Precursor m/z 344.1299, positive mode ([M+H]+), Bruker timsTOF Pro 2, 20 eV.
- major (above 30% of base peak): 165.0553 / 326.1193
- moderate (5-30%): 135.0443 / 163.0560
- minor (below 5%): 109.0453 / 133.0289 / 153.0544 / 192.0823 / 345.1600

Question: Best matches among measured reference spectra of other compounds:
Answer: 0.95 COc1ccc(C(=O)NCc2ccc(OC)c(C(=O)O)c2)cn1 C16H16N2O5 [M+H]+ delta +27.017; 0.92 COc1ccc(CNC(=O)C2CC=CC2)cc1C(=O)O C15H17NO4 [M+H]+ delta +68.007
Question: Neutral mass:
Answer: 343.1220
Question: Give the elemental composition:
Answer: C19H18FNO4
Question: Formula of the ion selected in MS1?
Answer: C19H19FNO4+
Question: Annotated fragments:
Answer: 326.1193 C19H17FNO3+, 163.0560 C10H8FO+, 153.0544 C8H9O3+, 135.0443 C8H7O2+
Question: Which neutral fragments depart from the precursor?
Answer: H2O (water) to 326.1193
Question: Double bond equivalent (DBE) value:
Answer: 11
Question: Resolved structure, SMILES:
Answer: c1cc(F)ccc1C1CC1C(=O)NCc1ccc(OC)c(C(=O)O)c1
Question: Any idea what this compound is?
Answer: 5-({[2-(4-fluorophenyl)cyclopropyl]formamido}methyl)-2-methoxybenzoic acid
